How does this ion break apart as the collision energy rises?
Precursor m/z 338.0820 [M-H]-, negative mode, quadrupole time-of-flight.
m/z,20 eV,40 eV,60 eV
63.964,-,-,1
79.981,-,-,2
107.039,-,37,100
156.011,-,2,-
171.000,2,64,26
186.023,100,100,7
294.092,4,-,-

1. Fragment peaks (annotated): 186.023 C7H8NO3S-; 171.000 C6H5NO3S-
2. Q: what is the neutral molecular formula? C14H17N3O5S
3. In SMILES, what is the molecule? CCc1cc(CNS(=O)(=O)c2ccc(OC)c(C(=O)O)c2)[nH]n1
